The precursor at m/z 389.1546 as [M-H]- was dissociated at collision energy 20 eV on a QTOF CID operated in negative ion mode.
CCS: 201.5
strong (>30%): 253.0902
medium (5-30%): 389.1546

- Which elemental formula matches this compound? C20H26N2O4S
- Main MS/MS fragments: 253.0902 C13H17O3S-
- Compound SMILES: Cc1noc(C2CC2)c1NS(=O)(=O)c1ccc(OCC2CCCCC2)cc1
